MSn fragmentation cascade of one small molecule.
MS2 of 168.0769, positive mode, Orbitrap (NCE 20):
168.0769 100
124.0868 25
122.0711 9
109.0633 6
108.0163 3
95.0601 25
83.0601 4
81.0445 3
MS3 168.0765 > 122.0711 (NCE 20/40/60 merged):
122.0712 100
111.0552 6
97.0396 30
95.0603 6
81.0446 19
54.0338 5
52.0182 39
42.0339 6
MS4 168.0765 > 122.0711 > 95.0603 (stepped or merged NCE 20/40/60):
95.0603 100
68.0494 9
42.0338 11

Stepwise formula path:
C7H10N3O2+ -(CH2O2)-> C6H8N3+ -(CHN)-> C5H7N2+
Ion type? [M+H]+. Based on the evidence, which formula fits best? C7H9N3O2. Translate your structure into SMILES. C(=O)(O)CN(C)c1cnccn1.
